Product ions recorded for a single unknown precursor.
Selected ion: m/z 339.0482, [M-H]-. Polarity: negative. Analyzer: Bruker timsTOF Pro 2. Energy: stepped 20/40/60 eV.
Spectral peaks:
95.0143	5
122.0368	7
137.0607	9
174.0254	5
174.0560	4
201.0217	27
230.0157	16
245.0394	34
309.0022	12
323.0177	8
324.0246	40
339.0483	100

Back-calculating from [M-H]-, 339.0482 + 1.0073 yields a neutral mass of 340.0555 Da.
Formula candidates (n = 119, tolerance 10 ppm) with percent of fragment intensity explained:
C12H10F2N6O2S +0.2 ppm, 100%
C14H16N2O4S2 +1.0 ppm, 100%
C7H13F4N4O5P -1.4 ppm, 100%
C9H14ClF5N4S +2.0 ppm, 100%
Tied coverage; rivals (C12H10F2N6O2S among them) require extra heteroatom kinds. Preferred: C14H16N2O4S2, +1.0 ppm, RDBE 8.
Consistent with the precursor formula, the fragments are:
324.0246 C13H12N2O4S2-, loss of a methyl radical (CH3)
323.0177 C13H11N2O4S2-, loss of CH4
309.0022 C12H9N2O4S2-, loss of C2H6
245.0394 C12H9N2O2S-, loss of C2H6O2S
230.0157 C11H6N2O2S-, loss of C3H9O2S
201.0217 C8H9O4S-, loss of C6H6N2S
137.0607 C8H9O2-, loss of C6H6N2O2S2
These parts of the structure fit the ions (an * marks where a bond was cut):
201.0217 *S(=O)(=O)c1ccc(OC)c(OC)c1
137.0607 *c1ccc(OC)c(OC)c1
The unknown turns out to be 3,4-dimethoxy-N-[6-(methylsulfanyl)pyridin-3-yl]benzene-1-sulfonamide; its formula is C14H16N2O4S2 and its SMILES is COc1ccc(S(=O)(=O)Nc2ccc(SC)nc2)cc1OC.
